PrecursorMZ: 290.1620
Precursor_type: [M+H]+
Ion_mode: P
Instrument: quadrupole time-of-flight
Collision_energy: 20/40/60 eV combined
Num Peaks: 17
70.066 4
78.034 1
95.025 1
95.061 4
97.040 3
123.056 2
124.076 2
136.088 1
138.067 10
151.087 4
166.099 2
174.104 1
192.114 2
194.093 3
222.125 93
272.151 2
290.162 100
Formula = C14H19N5O2
Precursor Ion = C14H20N5O2+
Fragments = 222.125 C11H16N3O2+; 151.087 C8H11N2O+; 138.067 C6H8N3O+; 95.061 C5H7N2+; 70.066 C4H8N+
Diagnostic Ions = 70.066 = pyrrolinium (proline/pyrrolidine immonium)
Smiles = c1(CC)nc(C2CCCN2C(=O)CCn2ccnc2)no1
